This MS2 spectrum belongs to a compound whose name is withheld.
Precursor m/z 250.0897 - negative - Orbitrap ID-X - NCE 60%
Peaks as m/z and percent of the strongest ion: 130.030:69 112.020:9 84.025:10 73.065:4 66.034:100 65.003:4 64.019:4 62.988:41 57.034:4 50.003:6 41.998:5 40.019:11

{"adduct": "[M-H]-", "formula": "C10H15F2NO4", "smiles": "CC(C)(C)OC(=O)N1CC(C(=O)O)(C(F)F)C1"}
